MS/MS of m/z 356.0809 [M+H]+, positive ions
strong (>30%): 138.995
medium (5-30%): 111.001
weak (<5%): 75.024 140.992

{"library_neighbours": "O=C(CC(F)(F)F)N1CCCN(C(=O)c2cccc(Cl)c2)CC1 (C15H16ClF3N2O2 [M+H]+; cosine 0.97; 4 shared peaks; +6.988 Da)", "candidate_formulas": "C18H14ClN3O3 (+3.5 ppm), C13H11F6N3O2 (-5.4 ppm), C21H10FN3O2 (-5.9 ppm), C11H19ClFN5OS2 (+9.2 ppm); 112 CHNOPSFCl formulas within 10 ppm", "formula": "C18H14ClN3O3", "fragments": "138.995 C7H4ClO+; 111.001 C6H4Cl+", "rdbe": "13", "smiles": "Cc1cc(C(=O)Nc2ccccc2NC(=O)c2ccc(Cl)cc2)on1", "instrument": "Bruker timsTOF Pro 2", "collision_energy": "40 eV", "ccs": "184.4"}
